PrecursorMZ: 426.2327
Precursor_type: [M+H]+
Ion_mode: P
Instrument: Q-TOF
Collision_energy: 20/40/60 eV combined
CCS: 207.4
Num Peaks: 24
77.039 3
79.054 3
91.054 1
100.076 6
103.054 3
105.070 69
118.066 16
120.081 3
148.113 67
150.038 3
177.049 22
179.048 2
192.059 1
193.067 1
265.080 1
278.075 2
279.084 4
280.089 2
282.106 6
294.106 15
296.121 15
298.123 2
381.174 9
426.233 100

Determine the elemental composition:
C23H31N5OS
Formula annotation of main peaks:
177.049 C9H9N2S+, 148.113 C10H14N+, 105.070 C8H9+
Which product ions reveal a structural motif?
100.076 = methylene-morpholinium
What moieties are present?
tertiary amine; benzene ring; morpholine; thiophene; pyrimidine
SMILES:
Cc1sc2nc(CN3CCOCC3)nc(NCc3ccccc3CN(C)C)c2c1C
